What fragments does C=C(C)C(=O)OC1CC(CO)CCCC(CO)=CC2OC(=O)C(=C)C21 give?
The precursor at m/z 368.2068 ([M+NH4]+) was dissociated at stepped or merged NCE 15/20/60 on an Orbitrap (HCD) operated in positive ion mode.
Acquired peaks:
over 30%: m/z 183.1172 [C14H15+] 247.1332 [C15H19O3+] 229.1228 [C15H17O2+] 201.1277 [C14H17O+] 155.0854 168.0934
5 to 30%: m/z 199.1121 [C14H15O+] 217.1229 [C14H17O2+] 171.1171 153.0697 129.0697 211.1122 [C15H15O+] 143.0855 91.0540 141.0698 131.0854
